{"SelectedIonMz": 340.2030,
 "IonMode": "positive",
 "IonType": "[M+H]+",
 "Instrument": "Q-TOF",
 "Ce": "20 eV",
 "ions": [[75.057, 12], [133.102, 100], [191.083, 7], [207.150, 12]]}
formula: C20H25N3O2
groups: amide; urea; benzene ring
smiles: Cc1ccc(C)c(C(C)NC(=O)CNC(=O)NCc2ccccc2)c1
